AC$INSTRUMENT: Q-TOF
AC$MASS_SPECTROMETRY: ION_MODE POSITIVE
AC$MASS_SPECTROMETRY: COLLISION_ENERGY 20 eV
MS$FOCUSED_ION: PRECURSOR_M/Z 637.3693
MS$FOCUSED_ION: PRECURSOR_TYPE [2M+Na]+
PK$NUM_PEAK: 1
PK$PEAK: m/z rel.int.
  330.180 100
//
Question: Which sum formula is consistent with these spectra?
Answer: C16H25N3O3
